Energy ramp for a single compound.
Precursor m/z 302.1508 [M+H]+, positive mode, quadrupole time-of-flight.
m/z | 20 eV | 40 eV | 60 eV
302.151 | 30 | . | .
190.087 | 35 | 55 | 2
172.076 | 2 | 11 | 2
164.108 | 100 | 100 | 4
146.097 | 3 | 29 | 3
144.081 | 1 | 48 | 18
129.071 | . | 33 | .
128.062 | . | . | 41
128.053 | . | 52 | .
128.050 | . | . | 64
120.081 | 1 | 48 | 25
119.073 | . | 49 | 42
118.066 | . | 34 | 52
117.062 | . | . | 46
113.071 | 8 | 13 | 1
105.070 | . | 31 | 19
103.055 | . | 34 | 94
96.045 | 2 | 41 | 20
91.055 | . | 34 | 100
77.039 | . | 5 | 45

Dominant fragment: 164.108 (C10H14NO+) at low energy, 91.055 (C7H7+) at high energy.
Identify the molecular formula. C16H19N3O3
Identify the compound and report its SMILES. Cc1conc1CNC(=O)N1CCOC(c2ccccc2)C1
